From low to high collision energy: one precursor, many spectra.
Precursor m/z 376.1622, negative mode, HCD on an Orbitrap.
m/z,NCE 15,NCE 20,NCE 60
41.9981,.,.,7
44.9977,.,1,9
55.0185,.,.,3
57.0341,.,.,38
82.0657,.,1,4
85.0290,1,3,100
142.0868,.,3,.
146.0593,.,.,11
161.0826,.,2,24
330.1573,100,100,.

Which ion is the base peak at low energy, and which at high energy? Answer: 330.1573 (C16H20N5O3-) and 85.0290 (C4H5O2-), respectively.
Adduct	[M+HCOO]-
Fragments	330.1573 C16H20N5O3-; 161.0826 C8H9N4-; 146.0593 C7H6N4-; 85.0290 C4H5O2-; 57.0341 C3H5O-
Formula	C16H21N5O3
Smiles	Cc1nn(C)c2ncc(NC(=O)N3CCOC4(CCOC4)C3)cc12
